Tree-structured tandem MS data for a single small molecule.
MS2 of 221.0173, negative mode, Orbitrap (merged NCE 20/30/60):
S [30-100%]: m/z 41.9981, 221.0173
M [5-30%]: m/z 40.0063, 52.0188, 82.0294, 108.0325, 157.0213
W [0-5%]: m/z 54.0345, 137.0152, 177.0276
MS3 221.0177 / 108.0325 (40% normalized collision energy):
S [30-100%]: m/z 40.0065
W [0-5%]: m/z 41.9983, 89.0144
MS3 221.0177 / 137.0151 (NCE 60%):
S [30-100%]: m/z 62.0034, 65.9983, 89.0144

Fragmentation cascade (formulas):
C7H4F3N2O3-, minus C2F3O2 gives C5H4N2O-
C7H4F3N2O3-, minus CH2F2O2 gives C6H2FN2O-
Question: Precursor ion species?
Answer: [M-H]-
Question: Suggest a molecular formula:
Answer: C7H5F3N2O3
Question: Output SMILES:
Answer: O=C(O)C1CC1c1nc(C(F)(F)F)no1
